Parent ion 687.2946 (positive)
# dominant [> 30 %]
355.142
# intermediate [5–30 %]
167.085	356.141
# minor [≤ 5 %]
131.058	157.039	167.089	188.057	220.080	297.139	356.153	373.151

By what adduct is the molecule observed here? [2M+Na]+
Top-ranked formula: C21H20N2O2
In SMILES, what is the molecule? Cc1ccnc(NC(=O)COC(c2ccccc2)c2ccccc2)c1
MS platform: Bruker timsTOF Pro 2
Energy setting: 20/40/60 eV combined
CCS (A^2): 283.1
